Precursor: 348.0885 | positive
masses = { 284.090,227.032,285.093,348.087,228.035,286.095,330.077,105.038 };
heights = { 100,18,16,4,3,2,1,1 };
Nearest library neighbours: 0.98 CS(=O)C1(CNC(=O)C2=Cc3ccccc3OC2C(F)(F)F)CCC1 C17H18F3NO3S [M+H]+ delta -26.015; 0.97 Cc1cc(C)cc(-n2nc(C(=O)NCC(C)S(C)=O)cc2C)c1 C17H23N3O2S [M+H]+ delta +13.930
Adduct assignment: [M+H]+
Which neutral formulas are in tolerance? C15H16F3NO3S (+2.7 ppm), C13H13N7O3S (+3.4 ppm), C9H19ClFN5O4S (-5.2 ppm), C10H19F2N3O4S2 (+7.8 ppm); 90 CHNOPSFCl formulas within 10 ppm
Which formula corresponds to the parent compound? C15H16F3NO3S
Major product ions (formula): 284.090 C14H13F3NO2+
Which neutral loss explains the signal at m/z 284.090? CH4OS
Translate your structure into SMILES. CC(CS(C)=O)NC(=O)C1=Cc2ccccc2OC1C(F)(F)F
Instrument: Bruker timsTOF Pro 2
Collision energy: 20 eV
CCS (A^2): 172.5
